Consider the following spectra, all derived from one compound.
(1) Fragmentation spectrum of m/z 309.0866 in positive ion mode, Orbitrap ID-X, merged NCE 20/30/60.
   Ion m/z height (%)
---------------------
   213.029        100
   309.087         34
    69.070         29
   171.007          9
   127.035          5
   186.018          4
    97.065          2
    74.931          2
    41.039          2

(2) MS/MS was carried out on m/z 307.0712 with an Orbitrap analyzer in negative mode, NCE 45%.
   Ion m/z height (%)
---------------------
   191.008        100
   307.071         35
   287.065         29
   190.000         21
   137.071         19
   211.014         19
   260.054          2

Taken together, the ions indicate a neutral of 308.0793 from 309.0866 as [M+H]+, 308.0785 from 307.0712 as [M-H]-.
formula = C15H14F2N2OS
fragments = from the [M-H]- precursor, 287.065 C15H12FN2OS-; 211.014 C9H5F2N2S-; 191.008 C9H4FN2S-; 190.000 C9H3FN2S-
smiles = O=C(Nc1nc(-c2ccc(F)cc2F)cs1)C1CCCC1
name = N-[4-(2,4-difluorophenyl)-1,3-thiazol-2-yl]cyclopentanecarboxamide
